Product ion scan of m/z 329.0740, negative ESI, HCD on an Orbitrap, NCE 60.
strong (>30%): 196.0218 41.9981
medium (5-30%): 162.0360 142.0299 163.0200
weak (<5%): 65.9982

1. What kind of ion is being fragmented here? [M-H]-
2. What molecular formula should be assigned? C17H12F2N2O3
3. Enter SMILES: O=C(CN1C(=O)c2ccccc2C(F)(F)C1=O)Nc1ccccc1
